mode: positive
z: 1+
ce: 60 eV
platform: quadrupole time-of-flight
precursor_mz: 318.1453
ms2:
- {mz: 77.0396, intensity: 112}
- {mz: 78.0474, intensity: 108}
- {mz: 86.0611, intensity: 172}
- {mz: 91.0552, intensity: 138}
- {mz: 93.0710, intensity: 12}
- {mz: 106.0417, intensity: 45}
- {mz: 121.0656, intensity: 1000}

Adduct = [M+H]+
Formula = C16H19N3O4
Smiles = COc1ccc(CC(=O)N2CCOCC2c2nc(C)no2)cc1
